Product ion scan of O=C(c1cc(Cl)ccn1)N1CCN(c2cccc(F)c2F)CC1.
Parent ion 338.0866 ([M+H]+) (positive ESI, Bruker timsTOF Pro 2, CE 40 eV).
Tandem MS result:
111.9952 100
139.0064 30
139.9902 38
156.0624 21
179.0374 12
183.0325 37
209.0483 19
259.0679 7
275.0387 10
295.0452 11
CCS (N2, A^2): 176.7
